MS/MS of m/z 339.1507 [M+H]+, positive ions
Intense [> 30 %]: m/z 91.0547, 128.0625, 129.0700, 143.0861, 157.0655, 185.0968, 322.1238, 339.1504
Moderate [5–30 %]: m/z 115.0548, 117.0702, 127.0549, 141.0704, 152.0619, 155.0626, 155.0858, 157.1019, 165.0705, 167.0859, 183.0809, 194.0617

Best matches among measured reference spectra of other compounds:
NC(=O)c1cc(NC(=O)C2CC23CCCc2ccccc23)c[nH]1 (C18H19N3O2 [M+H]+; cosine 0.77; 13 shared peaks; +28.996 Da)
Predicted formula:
C20H19FN2O2
Main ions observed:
322.1238 C20H17FNO2+; 194.0617 C10H9FNO2+; 167.0859 C13H11+; 141.0704 C11H9+; 129.0700 C10H9+; 128.0625 C10H8+; 117.0702 C9H9+; 91.0547 C7H7+
Deduced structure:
NC(=O)c1cc(NC(=O)C2CC23CCCc2ccccc23)ccc1F
Structure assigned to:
N-(3-carbamoyl-4-fluorophenyl)-3',4'-dihydro-2'H-spiro[cyclopropane-1,1'-naphthalene]-3-carboxamide
Instrument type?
Bruker timsTOF Pro 2
Energy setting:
20/40/60 eV combined
Collision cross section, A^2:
192.1
